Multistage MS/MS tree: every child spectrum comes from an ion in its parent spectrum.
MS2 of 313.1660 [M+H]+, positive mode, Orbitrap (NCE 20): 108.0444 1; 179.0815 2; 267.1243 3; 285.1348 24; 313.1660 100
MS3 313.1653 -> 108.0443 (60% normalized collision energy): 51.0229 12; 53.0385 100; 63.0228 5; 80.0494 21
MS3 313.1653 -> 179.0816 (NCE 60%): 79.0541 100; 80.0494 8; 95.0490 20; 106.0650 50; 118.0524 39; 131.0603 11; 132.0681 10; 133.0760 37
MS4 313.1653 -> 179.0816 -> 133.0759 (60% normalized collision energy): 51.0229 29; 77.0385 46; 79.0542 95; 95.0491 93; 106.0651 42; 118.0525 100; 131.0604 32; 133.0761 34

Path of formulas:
C17H21N4O2+ -(C11H15N3O)-> C6H6NO+
C17H21N4O2+ -(C8H10N2)-> C9H11N2O2+ -(CH2O2)-> C8H9N2+
FORMULA	C17H20N4O2
SMILES	C1CCc2ncnc(C(=O)NCc3ccnc(OCC)c3)c2C1
